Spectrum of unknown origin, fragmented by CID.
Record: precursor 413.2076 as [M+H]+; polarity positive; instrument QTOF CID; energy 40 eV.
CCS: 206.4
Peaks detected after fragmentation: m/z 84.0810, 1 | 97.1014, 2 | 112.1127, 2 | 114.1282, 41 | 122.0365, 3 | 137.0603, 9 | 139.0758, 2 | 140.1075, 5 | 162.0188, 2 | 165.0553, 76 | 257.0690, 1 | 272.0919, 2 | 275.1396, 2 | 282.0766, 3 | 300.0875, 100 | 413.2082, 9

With [M+H]+ as the ion type, we get M = 413.2076 - 1.0073 = 412.2003.
Of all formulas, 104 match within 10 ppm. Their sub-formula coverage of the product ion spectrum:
C23H28N2O5 +1.2 ppm, 100%
C18H29ClN6O3 +3.3 ppm, 100%
C17H29N6O4P +3.7 ppm, 100%
Result: C23H28N2O5 (+1.2 ppm, RDBE 11). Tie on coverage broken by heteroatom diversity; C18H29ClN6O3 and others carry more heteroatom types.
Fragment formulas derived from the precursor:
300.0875 C16H14NO5+, loss of C7H15N
165.0553 C9H9O3+, loss of C14H20N2O2
140.1075 C8H14NO+, loss of C15H15NO4
137.0603 C8H9O2+, loss of C15H20N2O3
114.1282 C7H16N+, loss of C16H13NO5
Hence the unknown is CCC1CCCN(C(=O)c2cc(NC(=O)c3cc(OC)cc(OC)c3)ccc2O)C1, corresponding to C23H28N2O5.
